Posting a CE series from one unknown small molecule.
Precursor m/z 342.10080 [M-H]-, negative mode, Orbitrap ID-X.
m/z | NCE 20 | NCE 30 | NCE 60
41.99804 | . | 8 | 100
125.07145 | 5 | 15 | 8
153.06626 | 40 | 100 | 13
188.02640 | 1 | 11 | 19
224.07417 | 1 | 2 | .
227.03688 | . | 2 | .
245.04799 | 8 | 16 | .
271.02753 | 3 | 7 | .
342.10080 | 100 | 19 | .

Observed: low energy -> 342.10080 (C18H17ClN3O2-) base peak; high energy -> 41.99804 (CNO-) base peak.
Q: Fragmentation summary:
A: 245.04799 C13H10ClN2O-, 188.02640 C11H7ClN-, 153.06626 C7H9N2O2-, 125.07145 C6H9N2O-, 41.99804 CNO-
Q: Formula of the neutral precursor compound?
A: C18H18ClN3O2
Q: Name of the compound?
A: 2-{[5-(4-chlorophenyl)pyridin-3-yl]formamido}-N-(cyclopropylmethyl)acetamide
Q: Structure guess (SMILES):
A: O=C(CNC(=O)c1cncc(-c2ccc(Cl)cc2)c1)NCC1CC1
